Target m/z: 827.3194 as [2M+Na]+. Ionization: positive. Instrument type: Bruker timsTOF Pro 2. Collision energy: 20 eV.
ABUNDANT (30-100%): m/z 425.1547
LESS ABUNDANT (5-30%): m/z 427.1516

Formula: C18H30N2O4S2
Precursor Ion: C36H60N4NaO8S4+
